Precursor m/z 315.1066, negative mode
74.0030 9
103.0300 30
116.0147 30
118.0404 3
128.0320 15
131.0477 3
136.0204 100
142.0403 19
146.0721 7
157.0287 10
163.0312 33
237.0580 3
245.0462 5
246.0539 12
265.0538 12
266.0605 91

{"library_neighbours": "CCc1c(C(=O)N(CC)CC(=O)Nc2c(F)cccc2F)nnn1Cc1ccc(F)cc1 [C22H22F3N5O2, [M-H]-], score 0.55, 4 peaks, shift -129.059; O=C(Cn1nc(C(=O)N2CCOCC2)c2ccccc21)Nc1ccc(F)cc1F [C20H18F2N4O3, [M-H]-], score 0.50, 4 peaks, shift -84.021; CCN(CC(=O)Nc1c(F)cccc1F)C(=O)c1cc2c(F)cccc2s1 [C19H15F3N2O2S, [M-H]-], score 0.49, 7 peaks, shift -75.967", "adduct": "[M-H]-", "formula": "C16H14F2N4O", "precursor_ion": "C16H13F2N4O-", "smiles": "CCN(CC(=O)Nc1c(F)cccc1F)c1ccc(C#N)nc1", "instrument": "Bruker timsTOF Pro 2", "collision_energy": "40 eV", "ccs": "172.1"}
